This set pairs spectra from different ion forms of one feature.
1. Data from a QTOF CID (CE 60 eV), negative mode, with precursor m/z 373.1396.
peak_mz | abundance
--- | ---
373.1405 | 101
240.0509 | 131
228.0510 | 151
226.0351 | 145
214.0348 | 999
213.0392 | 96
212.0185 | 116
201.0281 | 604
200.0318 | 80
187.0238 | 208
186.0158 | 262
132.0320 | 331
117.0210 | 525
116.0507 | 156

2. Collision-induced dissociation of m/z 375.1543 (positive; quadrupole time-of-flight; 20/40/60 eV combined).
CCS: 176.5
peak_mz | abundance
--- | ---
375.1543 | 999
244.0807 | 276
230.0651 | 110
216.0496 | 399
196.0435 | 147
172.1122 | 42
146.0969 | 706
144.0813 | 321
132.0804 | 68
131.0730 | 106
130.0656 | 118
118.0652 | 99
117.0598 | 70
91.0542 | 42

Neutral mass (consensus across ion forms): 374.1469 from 373.1396 as [M-H]-, 374.1470 from 375.1543 as [M+H]+
formula: C18H17F3N6
fragments: from the [M+H]+ precursor, 244.0807 C9H9F3N5+, 216.0496 C7H5F3N5+, 196.0435 C7H4F2N5+, 146.0969 C10H12N+, 144.0813 C10H10N+
smiles: FC(F)(F)c1nc(N2CCCN3c4ccccc4CC3C2)c2nc[nH]c2n1
